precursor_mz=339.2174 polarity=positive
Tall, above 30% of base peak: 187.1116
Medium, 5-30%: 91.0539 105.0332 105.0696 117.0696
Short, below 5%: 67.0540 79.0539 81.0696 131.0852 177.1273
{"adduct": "[M+H]+", "formula": "C20H26N4O", "fragments": "187.1116 C13H15O+, 117.0696 C9H9+, 105.0696 C8H9+, 105.0332 C7H5O+, 91.0539 C7H7+", "diagnostic_ions": "105.0332 = benzoyl; 91.0539 = benzyl/tropylium", "smiles": "O=C(c1ccc(C2CCCCC2)cc1)N1CCCC(n2ccnn2)C1", "instrument": "Orbitrap ID-X", "collision_energy": "60% (normalized)"}
